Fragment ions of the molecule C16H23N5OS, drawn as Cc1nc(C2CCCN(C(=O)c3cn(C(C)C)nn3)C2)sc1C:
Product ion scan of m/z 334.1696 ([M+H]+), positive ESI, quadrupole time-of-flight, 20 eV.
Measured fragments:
Big peaks: 334.170, 306.164
Mid-size peaks: 223.090, 195.096, 124.113, 112.076
Small peaks: 308.163, 264.116, 247.089, 237.105, 197.111, 180.084, 168.085
